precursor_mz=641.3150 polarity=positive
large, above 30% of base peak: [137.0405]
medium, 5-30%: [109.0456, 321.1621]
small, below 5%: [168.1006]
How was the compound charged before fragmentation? [2M+H]+. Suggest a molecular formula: C17H21FN2O3. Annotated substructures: amide; lactam; benzene ring; aryl fluoride. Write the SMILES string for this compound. Cc1c(F)cccc1C(=O)NC1CCC(=O)NC1C1CCCO1. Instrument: Bruker timsTOF Pro 2. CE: 60 eV. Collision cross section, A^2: 248.8.
